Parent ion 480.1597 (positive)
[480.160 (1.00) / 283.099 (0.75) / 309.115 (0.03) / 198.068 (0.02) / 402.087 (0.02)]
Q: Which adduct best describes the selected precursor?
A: [M+H]+
Q: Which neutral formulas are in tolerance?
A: C25H23ClFN5O2 (0.0 ppm), C15H32ClFN5O5PS (-2.1 ppm), C21H25N3O10 (-3.3 ppm), C23H19F6N5 (-4.3 ppm); 147 CHNOPSFCl formulas within 5 ppm
Q: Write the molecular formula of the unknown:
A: C25H23ClFN5O2
Q: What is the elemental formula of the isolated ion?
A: C25H24ClFN5O2+
Q: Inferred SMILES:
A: Fc1cccc(-c2noc(-c3ccc(N4CCN(CCOc5ccc(Cl)cc5)CC4)nc3)n2)c1
Q: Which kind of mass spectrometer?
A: Orbitrap ID-X
Q: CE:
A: NCE 20%
